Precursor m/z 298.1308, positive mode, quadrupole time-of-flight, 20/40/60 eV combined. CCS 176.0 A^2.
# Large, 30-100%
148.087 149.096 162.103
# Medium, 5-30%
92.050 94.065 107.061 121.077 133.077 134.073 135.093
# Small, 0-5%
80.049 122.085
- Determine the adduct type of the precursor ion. [M+H]+
- Proposed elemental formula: C15H15N5O2
- Anyone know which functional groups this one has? tertiary amine, furan, pyrimidine
- Top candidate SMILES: Cc1ncc2c(n1)CN(Cc1nnc(-c3ccco3)o1)CC2
